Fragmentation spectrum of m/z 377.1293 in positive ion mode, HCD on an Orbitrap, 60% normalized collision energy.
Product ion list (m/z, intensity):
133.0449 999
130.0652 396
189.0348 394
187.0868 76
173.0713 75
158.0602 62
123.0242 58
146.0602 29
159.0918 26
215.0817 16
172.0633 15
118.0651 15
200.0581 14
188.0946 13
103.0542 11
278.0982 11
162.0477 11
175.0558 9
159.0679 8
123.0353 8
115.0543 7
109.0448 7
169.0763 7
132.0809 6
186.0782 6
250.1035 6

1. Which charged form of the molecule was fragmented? [M+H]+
2. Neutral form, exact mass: 376.1223
3. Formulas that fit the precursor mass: C22H17FN2O3 (-0.8 ppm), C12H24O13 (+0.9 ppm), C12H26FN2O6PS (-3.5 ppm); 65 CHNOPSFCl formulas within 5 ppm
4. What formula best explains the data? C22H17FN2O3
5. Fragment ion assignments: 189.0348 C11H6FO2+, 133.0449 C9H6F+, 130.0652 C9H8N+
6. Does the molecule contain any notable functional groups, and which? amide; benzene ring; pyridine; furan; aryl fluoride
7. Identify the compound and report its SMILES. c1(F)ccc(-c2ccc(C(=O)N(C)Cc3cc(=O)[nH]c4ccccc34)o2)cc1
